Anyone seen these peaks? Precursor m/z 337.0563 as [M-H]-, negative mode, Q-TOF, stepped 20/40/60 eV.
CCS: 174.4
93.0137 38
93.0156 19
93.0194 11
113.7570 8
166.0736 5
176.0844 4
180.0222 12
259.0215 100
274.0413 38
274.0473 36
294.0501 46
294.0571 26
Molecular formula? C16H13ClF2N2O2. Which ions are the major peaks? 294.0501 C15H11ClF2NO-; 274.0413 C15H10ClFNO-; 180.0222 C9H7ClNO-; 93.0137 C6H2F-. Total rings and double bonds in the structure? 10. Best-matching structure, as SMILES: CC(NC(=O)c1ccc(F)cc1F)(C(N)=O)c1cccc(Cl)c1. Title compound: 2-(3-chlorophenyl)-2-[(2,4-difluorophenyl)formamido]propanamide.
